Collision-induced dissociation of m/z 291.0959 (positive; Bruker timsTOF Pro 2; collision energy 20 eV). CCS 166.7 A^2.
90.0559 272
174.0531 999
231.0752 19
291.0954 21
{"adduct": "[M+H]+", "candidate_formulas": "C12H13F3N2O3 (+2.7 ppm), C8H12F2N8S (+4.3 ppm), C14H14N2O5 (-5.7 ppm); 43 CHNOPSFCl formulas within 10 ppm", "formula": "C12H13F3N2O3", "fragments": "174.0531 C8H7F3N+; 90.0559 C3H8NO2+", "name": "methyl 2-(2-{[3-(trifluoromethyl)phenyl]amino}acetamido)acetate", "smiles": "COC(=O)CNC(=O)CNc1cccc(C(F)(F)F)c1"}
